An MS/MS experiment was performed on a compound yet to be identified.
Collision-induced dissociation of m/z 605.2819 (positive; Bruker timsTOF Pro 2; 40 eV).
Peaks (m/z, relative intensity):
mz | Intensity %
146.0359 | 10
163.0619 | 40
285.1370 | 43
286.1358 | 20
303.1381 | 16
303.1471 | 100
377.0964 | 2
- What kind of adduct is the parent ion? [2M+H]+
- Composition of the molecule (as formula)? C15H18N4O3
- Compound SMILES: CC1(NC(=O)c2cnn3cccnc23)CCCCC1C(=O)O
- Compound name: 2-methyl-2-{pyrazolo[1,5-a]pyrimidine-3-amido}cyclohexane-1-carboxylic acid
